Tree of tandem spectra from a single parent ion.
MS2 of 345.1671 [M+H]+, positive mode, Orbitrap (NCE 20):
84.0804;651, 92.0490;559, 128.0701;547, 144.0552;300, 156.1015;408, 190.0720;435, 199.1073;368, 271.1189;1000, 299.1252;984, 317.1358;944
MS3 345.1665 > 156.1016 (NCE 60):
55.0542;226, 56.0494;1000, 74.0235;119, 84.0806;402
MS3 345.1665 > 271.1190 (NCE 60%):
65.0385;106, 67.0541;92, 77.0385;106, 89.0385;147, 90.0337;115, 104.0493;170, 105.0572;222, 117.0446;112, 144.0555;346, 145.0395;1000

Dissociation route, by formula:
C16H21N6O3+ -(C8H7N5O)-> C8H14NO2+
Assigned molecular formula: C16H20N6O3
Give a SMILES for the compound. CCOC(=O)N1CCC(NC(=O)c2nnn(-c3ccccc3)n2)CC1
